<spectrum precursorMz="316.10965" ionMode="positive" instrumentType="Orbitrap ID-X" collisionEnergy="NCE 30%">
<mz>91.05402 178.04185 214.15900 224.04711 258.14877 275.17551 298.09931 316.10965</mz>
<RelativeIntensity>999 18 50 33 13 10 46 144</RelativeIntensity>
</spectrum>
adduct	[M+H]+
neutral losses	H2O (water) to 298.09931; C7H8 (toluene) to 224.04711
formula	C18H18ClNO2
smiles	O=C(O)C1CN(Cc2ccccc2)CC1c1ccc(Cl)cc1
name	Trans-1-benzyl-4-(4-chlorophenyl)pyrrolidine-3-carboxylic acid
